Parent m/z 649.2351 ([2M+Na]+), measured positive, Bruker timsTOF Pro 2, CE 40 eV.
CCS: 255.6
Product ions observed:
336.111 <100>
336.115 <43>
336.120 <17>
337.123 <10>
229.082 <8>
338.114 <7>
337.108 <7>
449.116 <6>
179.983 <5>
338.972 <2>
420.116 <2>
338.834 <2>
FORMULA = C17H16FN3O2
